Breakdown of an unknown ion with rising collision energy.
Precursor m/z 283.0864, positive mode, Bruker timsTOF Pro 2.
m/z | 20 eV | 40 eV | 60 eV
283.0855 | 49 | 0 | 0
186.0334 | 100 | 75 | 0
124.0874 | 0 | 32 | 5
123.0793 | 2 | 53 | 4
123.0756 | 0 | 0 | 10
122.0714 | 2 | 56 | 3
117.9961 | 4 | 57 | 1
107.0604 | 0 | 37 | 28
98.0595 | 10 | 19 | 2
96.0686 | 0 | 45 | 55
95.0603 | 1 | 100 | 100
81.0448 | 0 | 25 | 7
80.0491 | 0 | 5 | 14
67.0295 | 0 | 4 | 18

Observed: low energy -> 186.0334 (C6H8N3O2S+) base peak; high energy -> 95.0603 (C5H7N2+) base peak.
- Adduct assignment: [M+H]+
- Which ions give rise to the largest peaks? 186.0334 C6H8N3O2S+, 124.0874 C6H10N3+, 122.0714 C6H8N3+, 117.9961 C3H4NO2S+, 107.0604 C6H7N2+, 98.0595 C5H8NO+, 95.0603 C5H7N2+, 80.0491 C5H6N+
- What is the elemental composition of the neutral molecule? C11H14N4O3S
- Putative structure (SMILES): c1(S(=O)(=O)Nc2nc(C)cc(C)n2)c(C)noc1C
